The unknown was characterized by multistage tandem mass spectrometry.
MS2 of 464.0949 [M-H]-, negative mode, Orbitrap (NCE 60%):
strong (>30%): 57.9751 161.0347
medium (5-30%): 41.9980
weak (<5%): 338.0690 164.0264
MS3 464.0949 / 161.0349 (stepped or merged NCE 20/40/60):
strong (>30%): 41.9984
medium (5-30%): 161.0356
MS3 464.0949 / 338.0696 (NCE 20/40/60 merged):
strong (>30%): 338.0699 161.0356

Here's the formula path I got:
C23H19ClN5O2S-, minus C15H14ClN3S gives C8H5N2O2-
C23H19ClN5O2S-, minus C5H6N2S gives C18H13ClN3O2-
Formula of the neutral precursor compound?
C23H20ClN5O2S
Name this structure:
N-(3-{[2-(5-CHLORO-1H-INDOL-3-YL)ETHYL]CARBAMOYL}PHENYL)-5-CYCLOPROPYL-1,3,4-THIADIAZOLE-2-CARBOXAMIDE
Please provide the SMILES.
O=C(NCCc1c[nH]c2ccc(Cl)cc12)c1cccc(NC(=O)c2nnc(C3CC3)s2)c1
